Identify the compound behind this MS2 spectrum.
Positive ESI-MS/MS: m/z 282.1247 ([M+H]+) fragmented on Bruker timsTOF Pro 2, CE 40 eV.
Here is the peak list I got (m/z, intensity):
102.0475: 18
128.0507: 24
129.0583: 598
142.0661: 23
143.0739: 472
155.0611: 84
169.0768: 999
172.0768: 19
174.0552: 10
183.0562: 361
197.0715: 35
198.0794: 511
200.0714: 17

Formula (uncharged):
C16H15N3O2
What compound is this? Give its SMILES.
Cc1noc(C)c1N(C)C(=O)c1ccc2ncccc2c1
